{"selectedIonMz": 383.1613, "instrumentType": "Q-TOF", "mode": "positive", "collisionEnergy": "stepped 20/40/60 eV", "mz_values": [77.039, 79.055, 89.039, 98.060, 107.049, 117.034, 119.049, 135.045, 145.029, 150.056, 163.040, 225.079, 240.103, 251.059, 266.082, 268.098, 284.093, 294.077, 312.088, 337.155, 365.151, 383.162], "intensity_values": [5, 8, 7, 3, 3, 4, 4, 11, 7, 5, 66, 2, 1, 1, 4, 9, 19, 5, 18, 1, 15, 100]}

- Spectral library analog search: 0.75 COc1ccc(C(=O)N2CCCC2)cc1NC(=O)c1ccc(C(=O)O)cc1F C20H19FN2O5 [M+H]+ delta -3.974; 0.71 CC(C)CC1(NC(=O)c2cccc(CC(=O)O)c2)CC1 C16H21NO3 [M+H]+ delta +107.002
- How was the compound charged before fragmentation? [M+H]+
- Monoisotopic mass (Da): 382.1529
- Formulas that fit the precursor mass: C22H18N6O (-0.5 ppm), C14H28ClN4O4P (+0.9 ppm), C21H22N2O5 (+3.0 ppm), C21H22F4O2 (-4.1 ppm), C9H26ClF2N8O2P (-8.6 ppm); 106 CHNOPSFCl formulas within 10 ppm
- Identify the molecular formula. C21H22N2O5
- Telltale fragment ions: 135.045 = methylenedioxybenzyl or methoxybenzoyl, 77.039 = phenyl
- Canonical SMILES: COc1ccc(C(=O)N2CCCC2)cc1NC(=O)c1cccc(CC(=O)O)c1
